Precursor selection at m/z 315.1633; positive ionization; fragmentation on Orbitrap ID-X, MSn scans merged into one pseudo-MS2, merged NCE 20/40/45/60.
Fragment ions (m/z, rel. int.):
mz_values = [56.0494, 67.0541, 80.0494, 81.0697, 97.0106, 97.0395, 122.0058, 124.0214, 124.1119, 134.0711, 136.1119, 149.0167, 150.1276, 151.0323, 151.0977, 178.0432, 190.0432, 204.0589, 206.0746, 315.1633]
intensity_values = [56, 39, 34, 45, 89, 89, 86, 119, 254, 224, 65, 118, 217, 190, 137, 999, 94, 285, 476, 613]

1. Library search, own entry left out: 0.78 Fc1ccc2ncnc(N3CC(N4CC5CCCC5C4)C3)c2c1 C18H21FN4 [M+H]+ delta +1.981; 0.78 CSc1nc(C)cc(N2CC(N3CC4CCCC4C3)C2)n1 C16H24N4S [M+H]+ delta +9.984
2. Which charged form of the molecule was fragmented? [M+H]+
3. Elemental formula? C17H22N4S
4. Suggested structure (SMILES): Cc1csc2c(N3CC(N4CC5CCCC5C4)C3)ncnc12
5. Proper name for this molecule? 1-{7-methylthieno[3,2-d]pyrimidin-4-yl}-3-{octahydrocyclopenta[c]pyrrol-2-yl}azetidine
